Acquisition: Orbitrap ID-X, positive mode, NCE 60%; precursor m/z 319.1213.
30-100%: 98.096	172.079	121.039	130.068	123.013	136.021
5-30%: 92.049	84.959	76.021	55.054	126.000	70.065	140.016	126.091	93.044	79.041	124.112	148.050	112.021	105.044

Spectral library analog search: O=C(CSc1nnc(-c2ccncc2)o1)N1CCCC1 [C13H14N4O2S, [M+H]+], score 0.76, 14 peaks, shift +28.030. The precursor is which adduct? [M+H]+. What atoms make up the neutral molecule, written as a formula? C15H18N4O2S. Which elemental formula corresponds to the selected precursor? C15H19N4O2S+. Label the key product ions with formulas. 172.079 C8H14NOS+, 130.068 C6H12NS+, 98.096 C6H12N+. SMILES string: O=C(CSc1nnc(-c2ccncc2)o1)N1CCCCCC1.
